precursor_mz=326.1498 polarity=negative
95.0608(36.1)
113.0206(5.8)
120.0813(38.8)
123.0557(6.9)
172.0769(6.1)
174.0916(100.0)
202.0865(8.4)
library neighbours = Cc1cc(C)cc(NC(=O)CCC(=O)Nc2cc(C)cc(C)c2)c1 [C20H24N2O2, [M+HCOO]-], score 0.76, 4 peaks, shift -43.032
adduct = [M-H]-
candidate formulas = C12H22N7O2P (-0.6 ppm), C10H25N5O5S (-1.7 ppm), C18H21N3O3 (-3.7 ppm), C9H23FN7O3P (-4.1 ppm); 18 CHNOPSFCl formulas within 5 ppm
formula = C18H21N3O3
precursor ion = C18H20N3O3-
fragments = 202.0865 C12H12NO2-; 174.0916 C11H12NO-; 123.0557 C6H7N2O-; 120.0813 C8H10N-; 95.0608 C5H7N2-
smiles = CC(=NNC(=O)CCC(=O)Nc1ccc(C)c(C)c1)c1ccco1
instrument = Orbitrap ID-X
collision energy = NCE 60
